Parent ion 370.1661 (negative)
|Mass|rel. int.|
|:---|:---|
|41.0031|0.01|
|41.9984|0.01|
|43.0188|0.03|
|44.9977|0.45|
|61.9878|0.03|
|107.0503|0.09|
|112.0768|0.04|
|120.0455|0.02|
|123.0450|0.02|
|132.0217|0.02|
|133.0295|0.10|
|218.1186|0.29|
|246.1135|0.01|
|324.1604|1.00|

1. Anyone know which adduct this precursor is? [M+HCOO]-
2. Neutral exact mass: 325.1678
3. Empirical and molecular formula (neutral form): C20H23NO3
4. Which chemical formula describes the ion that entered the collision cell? C21H24NO5-
5. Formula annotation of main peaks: 324.1604 C20H22NO3-; 218.1186 C13H16NO2-; 133.0295 C8H5O2-; 112.0768 C6H10NO-; 107.0503 C7H7O-; 43.0188 C2H3O-
6. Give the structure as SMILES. C1CCN(C(=O)Cc2ccc(O)cc2)C1CC(O)c1ccccc1
7. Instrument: Orbitrap ID-X, MSn scans merged into one pseudo-MS2
8. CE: merged NCE 15/20/40/60
